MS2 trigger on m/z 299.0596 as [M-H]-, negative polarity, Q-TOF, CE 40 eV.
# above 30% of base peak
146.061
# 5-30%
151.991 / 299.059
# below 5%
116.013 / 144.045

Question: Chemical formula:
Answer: C16H13ClN2O2
Question: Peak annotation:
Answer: 151.991 C7H3ClNO-, 146.061 C9H8NO-, 116.013 C7H2NO-
Question: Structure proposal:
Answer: O=C1CCc2cc(C(=O)Nc3ccc(Cl)cc3)ccc2N1
Question: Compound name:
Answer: N-(4-chlorophenyl)-2-oxo-1,2,3,4-tetrahydroquinoline-6-carboxamide
